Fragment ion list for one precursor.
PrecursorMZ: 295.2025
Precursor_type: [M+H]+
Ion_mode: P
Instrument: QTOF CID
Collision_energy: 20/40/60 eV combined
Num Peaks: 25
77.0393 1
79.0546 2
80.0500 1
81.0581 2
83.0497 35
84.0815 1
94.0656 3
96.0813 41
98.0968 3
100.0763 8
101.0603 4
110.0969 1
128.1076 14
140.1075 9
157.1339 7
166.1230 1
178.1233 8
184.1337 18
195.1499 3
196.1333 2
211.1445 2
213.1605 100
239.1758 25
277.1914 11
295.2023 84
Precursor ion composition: C16H27N2O3+
Label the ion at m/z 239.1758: C13H23N2O2+
Assign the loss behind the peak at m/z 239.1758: C3H4O
Assigned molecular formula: C16H26N2O3
Count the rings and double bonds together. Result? 5
Predicted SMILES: CCC(=O)N1CCOC2(CCN(C(=O)C3CC3C)CC2)C1
